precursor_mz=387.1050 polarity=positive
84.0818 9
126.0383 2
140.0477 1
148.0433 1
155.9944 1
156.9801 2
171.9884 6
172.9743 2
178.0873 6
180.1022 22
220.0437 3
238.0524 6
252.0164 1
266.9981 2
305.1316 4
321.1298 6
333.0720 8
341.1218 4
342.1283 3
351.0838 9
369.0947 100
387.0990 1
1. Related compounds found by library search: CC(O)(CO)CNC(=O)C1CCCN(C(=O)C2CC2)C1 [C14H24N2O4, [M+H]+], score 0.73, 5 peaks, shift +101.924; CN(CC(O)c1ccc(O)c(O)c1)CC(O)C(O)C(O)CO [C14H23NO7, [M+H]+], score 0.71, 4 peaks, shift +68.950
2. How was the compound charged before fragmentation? [M+H]+
3. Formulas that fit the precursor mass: C16H22N2O5S2 (+1.8 ppm), C13H20F6O4S (-2.4 ppm), C9H14ClF3N10O2 (+9.2 ppm), C17H12F2N6O3 (+9.9 ppm), C20H22Cl2F2O (-10.0 ppm); 178 CHNOPSFCl formulas within 10 ppm
4. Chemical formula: C16H22N2O5S2
5. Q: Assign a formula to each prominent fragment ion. 369.0947 C16H21N2O4S2+, 351.0838 C16H19N2O3S2+, 220.0437 C11H10NO2S+, 171.9884 C6H6NOS2+, 84.0818 C5H10N+
6. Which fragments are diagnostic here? 84.0818 = tetrahydropyridinium (piperidine type)
7. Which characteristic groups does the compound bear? carboxylic acid; amide; sulfonamide; piperidine; thiophene
8. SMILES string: O=C(O)C1CC1C(=O)NCCc1ccc(S(=O)(=O)N2CCCCC2)s1
9. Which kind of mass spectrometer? Bruker timsTOF Pro 2
10. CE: 20 eV
11. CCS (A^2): 176.4
